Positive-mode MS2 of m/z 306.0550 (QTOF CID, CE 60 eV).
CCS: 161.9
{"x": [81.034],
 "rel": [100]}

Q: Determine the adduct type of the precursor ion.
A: [M+H]+
Q: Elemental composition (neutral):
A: C13H11N3O4S
Q: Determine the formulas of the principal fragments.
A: 81.034 C5H5O+
Q: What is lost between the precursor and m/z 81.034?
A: C8H7N3O3S
Q: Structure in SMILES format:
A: O=C(O)CSc1nnc(-c2ccco2)n1Cc1ccco1
